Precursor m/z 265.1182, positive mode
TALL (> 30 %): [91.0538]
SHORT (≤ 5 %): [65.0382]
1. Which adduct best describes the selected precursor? [M+H]+
2. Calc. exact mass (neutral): 264.1110
3. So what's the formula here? C13H16N2O4
4. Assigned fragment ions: 91.0538 C7H7+
5. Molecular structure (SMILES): c1ccc(COC(=O)N2CCNC(C(=O)O)C2)cc1
6. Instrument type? Orbitrap ID-X
7. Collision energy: 60% (normalized)
